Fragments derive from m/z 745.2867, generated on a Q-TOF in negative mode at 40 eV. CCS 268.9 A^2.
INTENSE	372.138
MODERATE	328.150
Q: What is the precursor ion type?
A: [2M-H]-
Q: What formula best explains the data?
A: C19H23N3O3S
Q: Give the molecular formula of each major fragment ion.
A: 372.138 C19H22N3O3S-, 328.150 C18H22N3OS-
Q: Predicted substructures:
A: carboxylic acid; amide; tertiary amine; benzene ring; pyrrolidine; thiazole
Q: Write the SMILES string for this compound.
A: Cc1ncsc1CN(C)CC1CCN(C(=O)c2cccc(C(=O)O)c2)C1
Q: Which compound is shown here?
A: 3-[3-({methyl[(4-methyl-1,3-thiazol-5-yl)methyl]amino}methyl)pyrrolidine-1-carbonyl]benzoic acid
